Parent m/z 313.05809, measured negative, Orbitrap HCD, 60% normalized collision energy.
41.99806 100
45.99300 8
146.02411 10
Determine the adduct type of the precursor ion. [M-H]-
Monoisotopic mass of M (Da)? 314.0651
MolecularFormula: C14H10N4O5
Assigned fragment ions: 45.99300 NO2-, 41.99806 CNO-
Give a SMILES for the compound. O=C1CN(N=Cc2ccc(-c3ccc([N+](=O)[O-])cc3)o2)C(=O)N1
Putative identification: dantrolene
